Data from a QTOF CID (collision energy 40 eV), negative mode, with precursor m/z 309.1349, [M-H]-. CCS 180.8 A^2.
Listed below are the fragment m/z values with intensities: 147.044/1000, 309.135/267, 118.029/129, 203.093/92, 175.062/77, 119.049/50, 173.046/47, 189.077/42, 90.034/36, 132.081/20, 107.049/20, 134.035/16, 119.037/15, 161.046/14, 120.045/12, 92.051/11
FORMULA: C17H18N4O2
GROUPS: tertiary amine, benzene ring, morpholine, pyrazole, pyrimidine
SMILES: n12nccc1[nH]c(CN1CCOC(c3ccccc3)C1)cc2=O
NAME: 5-[(2-phenylmorpholin-4-yl)methyl]-4H,7H-pyrazolo[1,5-a]pyrimidin-7-one
